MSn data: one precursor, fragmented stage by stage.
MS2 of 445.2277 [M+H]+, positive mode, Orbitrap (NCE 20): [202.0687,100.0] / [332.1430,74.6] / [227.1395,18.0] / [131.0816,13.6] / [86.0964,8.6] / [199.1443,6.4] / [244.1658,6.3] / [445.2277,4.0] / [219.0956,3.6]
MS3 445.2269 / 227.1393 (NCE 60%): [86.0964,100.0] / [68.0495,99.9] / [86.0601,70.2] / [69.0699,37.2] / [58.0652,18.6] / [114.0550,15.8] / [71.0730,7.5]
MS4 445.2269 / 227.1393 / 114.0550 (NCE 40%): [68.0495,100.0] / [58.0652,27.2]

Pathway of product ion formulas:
C23H33N4O3S+, minus C12H14N2S gives C11H19N2O3+, minus C6H11NO gives C5H8NO2+
Formula: C23H32N4O3S
Name: E3 ligase Ligand 1A
Smiles: C(N)(C(=O)N1CC(O)CC1C(=O)NC(C)c1ccc(-c2scnc2C)cc1)C(C)(C)C
